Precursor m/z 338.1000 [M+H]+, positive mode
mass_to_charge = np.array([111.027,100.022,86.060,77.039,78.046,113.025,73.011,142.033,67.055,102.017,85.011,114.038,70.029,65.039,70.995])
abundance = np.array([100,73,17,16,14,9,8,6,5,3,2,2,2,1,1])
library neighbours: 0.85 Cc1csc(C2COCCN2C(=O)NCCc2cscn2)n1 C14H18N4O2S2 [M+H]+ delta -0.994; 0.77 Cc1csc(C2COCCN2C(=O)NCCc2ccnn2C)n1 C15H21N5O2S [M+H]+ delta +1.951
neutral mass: 337.0919
formula: C15H19N3O2S2
fragments: 142.033 C6H8NOS+; 111.027 C6H7S+; 100.022 C4H6NS+; 86.060 C4H8NO+
groups: urea; morpholine; thiophene; thiazole
smiles: Cc1csc(C2COCCN2C(=O)NCc2ccc(C)s2)n1
instrument: Bruker timsTOF Pro 2
collision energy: 60 eV
ccs: 174.4
